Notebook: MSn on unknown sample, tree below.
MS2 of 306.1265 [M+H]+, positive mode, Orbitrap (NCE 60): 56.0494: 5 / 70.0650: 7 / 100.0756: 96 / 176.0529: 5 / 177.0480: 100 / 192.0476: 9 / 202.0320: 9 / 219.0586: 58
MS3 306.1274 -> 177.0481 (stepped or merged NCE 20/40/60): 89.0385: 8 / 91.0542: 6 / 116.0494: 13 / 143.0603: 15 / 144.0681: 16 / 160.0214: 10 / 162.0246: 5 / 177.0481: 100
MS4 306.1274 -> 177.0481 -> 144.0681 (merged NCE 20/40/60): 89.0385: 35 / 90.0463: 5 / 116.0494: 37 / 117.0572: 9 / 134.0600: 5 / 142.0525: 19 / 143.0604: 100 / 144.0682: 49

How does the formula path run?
C15H20N3O2S+ -(C6H11NO2)-> C9H9N2S+ -(HS)-> C9H8N2+
Deduce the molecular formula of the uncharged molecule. C15H19N3O2S. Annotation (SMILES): C1COCCN1Cc1nc2sc3c(c2c(=O)[nH]1)CCCC3.
